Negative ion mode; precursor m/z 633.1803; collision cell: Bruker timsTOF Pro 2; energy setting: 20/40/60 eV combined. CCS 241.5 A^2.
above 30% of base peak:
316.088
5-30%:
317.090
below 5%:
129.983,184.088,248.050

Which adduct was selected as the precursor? [2M-H]-
Write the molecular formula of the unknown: C14H15N5O2S
Which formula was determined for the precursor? C28H29N10O4S2-
Tentative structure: Cc1cc(C)n(-c2ccccc2NS(=O)(=O)c2cn[nH]c2)n1
